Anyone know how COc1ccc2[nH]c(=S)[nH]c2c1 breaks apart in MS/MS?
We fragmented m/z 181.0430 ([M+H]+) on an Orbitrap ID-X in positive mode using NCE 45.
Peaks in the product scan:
peaks <- data.frame(productMz = c(181.043, 166.020, 150.025, 149.071, 148.063, 138.025, 133.040, 123.068, 122.060, 111.014, 108.044, 94.065),
  relInt = c(45, 100, 5, 8, 85, 29, 36, 26, 6, 7, 2, 7),
  annotation = c("C8H9N2OS+", "C7H6N2OS+", "C7H6N2S+", NA, NA, "C6H6N2S+", NA, NA, NA, NA, NA, NA))
